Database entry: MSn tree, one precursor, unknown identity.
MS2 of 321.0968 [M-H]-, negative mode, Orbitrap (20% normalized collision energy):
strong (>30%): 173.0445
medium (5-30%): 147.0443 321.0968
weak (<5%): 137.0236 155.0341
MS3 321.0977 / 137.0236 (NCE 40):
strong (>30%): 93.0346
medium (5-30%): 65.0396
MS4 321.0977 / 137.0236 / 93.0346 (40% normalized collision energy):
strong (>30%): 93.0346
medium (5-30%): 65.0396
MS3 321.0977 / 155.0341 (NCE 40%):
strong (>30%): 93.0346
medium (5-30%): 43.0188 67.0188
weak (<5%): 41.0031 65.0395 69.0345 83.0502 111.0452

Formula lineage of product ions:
C16H17O7-, minus C9H12O4 gives C7H5O3-, minus CO2 gives C6H5O-
C16H17O7-, minus C9H10O3 gives C7H7O4-
FORMULA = C16H18O7
CLASS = Organooxygen compounds
NP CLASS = Shikimates and Phenylpropanoids / Phenylpropanoids (C6-C3)
SMILES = O=C(C=Cc1ccccc1)OC1C(O)CC(O)(C(=O)O)CC1O
NAME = 4-O-Cinnamoylquinic acid
MAIN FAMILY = Santalaceae
